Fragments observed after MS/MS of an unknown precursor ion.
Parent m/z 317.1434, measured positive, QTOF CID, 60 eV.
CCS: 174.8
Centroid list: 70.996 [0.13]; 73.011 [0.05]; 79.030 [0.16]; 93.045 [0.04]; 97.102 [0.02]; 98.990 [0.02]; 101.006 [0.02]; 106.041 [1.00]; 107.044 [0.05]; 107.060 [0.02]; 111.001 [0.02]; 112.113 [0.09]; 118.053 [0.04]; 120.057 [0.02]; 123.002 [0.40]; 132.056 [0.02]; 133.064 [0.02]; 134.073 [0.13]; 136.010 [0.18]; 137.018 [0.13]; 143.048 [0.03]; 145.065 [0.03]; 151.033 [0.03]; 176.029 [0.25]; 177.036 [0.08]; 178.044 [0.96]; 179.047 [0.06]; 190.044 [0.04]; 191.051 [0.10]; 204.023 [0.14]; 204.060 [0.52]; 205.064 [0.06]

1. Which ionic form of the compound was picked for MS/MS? [M+H]+
2. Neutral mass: 316.1358
3. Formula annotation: C16H20N4OS
4. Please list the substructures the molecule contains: amide, pyrrolidine, thiazole, pyrimidine
5. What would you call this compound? 2-[5-(2-ethyl-5-methylpyrrolidine-1-carbonyl)-4-methyl-1,3-thiazol-2-yl]pyrimidine
6. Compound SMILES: CCC1CCC(C)N1C(=O)c1sc(-c2ncccn2)nc1C
